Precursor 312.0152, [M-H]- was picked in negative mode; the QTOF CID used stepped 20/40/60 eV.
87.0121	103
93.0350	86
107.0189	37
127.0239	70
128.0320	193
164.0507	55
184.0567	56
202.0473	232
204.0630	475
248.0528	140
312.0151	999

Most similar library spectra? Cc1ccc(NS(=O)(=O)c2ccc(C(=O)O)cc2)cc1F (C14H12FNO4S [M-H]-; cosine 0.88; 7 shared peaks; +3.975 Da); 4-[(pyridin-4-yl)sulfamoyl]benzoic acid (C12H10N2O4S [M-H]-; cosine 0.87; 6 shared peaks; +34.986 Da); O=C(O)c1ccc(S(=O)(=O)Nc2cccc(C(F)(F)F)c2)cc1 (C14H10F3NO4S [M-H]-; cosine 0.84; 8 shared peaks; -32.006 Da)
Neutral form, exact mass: 313.0220
Candidate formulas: C13H9F2NO4S (+1.4 ppm), C7H13FN5O2PS2 (-2.4 ppm), C11H6F3N5OS (-6.5 ppm), C10H9FN5O2PS (+8.4 ppm); 72 CHNOPSFCl formulas within 10 ppm
Elemental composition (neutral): C13H9F2NO4S
Going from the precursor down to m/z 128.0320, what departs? C7H4O4S
Structure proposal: O=C(O)c1ccc(S(=O)(=O)Nc2ccc(F)c(F)c2)cc1
